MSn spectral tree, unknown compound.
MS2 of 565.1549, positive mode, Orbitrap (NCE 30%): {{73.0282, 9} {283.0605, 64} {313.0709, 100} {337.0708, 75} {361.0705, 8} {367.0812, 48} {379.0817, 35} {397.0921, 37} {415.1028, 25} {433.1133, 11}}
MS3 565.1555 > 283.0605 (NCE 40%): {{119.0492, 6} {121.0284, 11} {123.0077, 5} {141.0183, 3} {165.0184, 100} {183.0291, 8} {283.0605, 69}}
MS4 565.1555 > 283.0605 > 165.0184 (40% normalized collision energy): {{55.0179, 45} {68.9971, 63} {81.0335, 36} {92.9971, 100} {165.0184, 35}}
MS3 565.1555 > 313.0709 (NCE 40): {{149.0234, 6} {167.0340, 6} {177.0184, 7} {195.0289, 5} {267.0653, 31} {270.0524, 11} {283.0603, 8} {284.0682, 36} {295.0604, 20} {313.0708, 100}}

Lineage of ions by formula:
C26H29O14+ -(C10H18O9)-> C16H11O5+
C26H29O14+ -(C9H16O8)-> C17H13O6+
Q: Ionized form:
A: [M+H]+
Q: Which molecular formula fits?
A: C26H28O14
Q: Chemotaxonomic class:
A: Phenylpropanoids and polyketides > Flavonoids > Flavonoid glycosides
Q: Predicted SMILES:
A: O=c1cc(-c2ccc(O)cc2)oc2cc(O)c(C3OC(CO)C(O)C(O)C3OC3OCC(O)C(O)C3O)c(O)c12
Q: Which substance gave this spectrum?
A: Isovitexin 2''-O-arabinoside
